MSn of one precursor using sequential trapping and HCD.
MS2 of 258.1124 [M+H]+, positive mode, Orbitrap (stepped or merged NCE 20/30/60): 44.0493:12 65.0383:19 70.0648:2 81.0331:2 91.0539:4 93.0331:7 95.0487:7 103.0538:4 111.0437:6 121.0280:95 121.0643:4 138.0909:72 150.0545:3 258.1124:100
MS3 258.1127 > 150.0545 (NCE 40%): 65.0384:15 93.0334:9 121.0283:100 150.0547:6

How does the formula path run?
C15H16NO3+ -(C7H8O)-> C8H8NO2+
Anyone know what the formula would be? C15H15NO3. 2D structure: O=C(c1ccccc1O)N1CCC(c2ccco2)C1.
